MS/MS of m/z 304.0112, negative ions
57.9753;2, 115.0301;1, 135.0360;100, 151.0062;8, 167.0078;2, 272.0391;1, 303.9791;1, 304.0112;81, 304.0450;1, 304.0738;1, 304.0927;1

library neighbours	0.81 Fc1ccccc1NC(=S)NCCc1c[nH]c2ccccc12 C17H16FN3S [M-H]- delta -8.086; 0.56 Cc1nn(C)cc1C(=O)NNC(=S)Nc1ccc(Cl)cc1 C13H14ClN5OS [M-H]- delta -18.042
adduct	[M-H]-
candidate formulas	C12H5F2N5OS (+0.6 ppm), C14H9ClFN3S (-1.6 ppm), C10H7F3N3O3P (+2.5 ppm); 30 CHNOPSFCl formulas within 5 ppm
formula	C14H9ClFN3S
precursor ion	C14H8ClFN3S-
rdbe	11
smiles	Fc1ccc(Nc2nnc(-c3ccc(Cl)cc3)s2)cc1
name	5-(4-chlorophenyl)-N-(4-fluorophenyl)-1,3,4-thiadiazol-2-amine
instrument	Orbitrap ID-X
collision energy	stepped or merged NCE 20/45/60
